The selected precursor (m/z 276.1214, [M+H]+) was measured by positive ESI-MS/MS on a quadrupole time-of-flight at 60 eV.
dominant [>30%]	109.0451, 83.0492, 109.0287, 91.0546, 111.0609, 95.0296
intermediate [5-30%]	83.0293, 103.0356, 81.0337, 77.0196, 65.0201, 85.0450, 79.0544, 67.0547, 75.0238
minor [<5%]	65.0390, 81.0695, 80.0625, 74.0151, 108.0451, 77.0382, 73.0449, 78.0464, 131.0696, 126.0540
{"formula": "C13H16F3NO2", "smiles": "Cc1cc(C(=O)NC2CCC(C(F)(F)F)CC2)co1"}
